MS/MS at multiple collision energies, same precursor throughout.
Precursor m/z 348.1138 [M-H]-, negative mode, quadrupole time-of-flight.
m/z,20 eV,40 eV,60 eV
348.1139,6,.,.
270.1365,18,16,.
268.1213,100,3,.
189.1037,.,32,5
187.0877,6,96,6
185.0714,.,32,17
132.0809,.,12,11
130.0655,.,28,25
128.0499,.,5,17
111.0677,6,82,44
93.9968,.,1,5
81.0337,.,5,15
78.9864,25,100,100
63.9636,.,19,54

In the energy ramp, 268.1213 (C14H14N5O-) starts as the base peak and 78.9864 (CH3O2S-) ends as it.
Q: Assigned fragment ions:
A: 270.1365 C14H16N5O-; 268.1213 C14H14N5O-; 189.1037 C11H13N2O-; 187.0877 C11H11N2O-; 132.0809 C9H10N-; 130.0655 C9H8N-; 111.0677 C4H7N4-; 81.0337 C5H5O-
Q: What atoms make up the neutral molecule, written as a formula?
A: C15H19N5O3S
Q: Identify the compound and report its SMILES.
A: CN(Cc1nnc[nH]1)C(=O)C1Cc2ccccc2CN1S(C)(=O)=O
